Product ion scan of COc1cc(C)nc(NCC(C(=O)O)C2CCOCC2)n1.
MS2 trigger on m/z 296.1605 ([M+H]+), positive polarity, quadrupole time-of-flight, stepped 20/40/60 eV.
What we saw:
S (over 30%): 152.0826 [C7H10N3O+], 296.1613 [C14H22N3O4+] | M (5 to 30%): 123.0558 [C6H7N2O+], 278.1509 [C14H20N3O3+] | W (up to 5%): 83.0245, 95.0503 [C6H7O+], 96.0454 [C5H6NO+], 140.0826 [C6H10N3O+]
CCS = 168.0
